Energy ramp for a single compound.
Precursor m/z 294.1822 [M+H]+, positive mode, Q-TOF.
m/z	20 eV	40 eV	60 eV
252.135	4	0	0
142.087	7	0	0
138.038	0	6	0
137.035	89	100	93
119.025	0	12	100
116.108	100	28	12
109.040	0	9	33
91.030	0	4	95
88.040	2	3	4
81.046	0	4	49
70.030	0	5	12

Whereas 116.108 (C6H14NO+) is the most intense fragment under gentle conditions, 119.025 (C6H3N2O+) prevails under harsh ones.
What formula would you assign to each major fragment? 137.035 C6H5N2O2+, 119.025 C6H3N2O+, 116.108 C6H14NO+, 109.040 C5H5N2O+, 91.030 C5H3N2+, 81.046 C4H5N2+, 70.030 C3H4NO+. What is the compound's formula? C15H23N3O3. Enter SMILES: CCC1COCCN1C(=O)Nc1cccnc1OC(C)C.
